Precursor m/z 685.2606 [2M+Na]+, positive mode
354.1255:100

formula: C17H21N3O2S
precursor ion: C34H42N6NaO4S2+
rdbe: 9
instrument: Bruker timsTOF Pro 2
collision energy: 40 eV
ccs: 246.9
